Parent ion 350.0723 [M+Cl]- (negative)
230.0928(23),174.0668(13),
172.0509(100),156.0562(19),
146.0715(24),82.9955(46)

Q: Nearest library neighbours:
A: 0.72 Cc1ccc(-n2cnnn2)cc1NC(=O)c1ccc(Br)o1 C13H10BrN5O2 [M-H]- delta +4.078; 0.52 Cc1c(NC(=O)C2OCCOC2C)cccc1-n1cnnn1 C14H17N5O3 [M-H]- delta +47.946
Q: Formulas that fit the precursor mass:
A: C9H20ClFN5O2P (+0.6 ppm), C11H18ClN7S (-1.2 ppm), C16H14FN3O3 (+3.1 ppm), C16H17N3O2S (-4.0 ppm); 23 CHNOPSFCl formulas within 5 ppm
Q: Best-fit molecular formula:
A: C16H17N3O2S
Q: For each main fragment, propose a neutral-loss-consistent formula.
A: 230.0928 C12H12N3O2-, 172.0509 C9H6N3O-, 156.0562 C9H6N3-, 146.0715 C8H8N3-, 82.9955 C4H3S-
Q: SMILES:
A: O=C(Cn1c(NCCCO)nc2ccccc21)c1cccs1
Q: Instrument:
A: Orbitrap ID-X
Q: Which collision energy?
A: NCE 60%
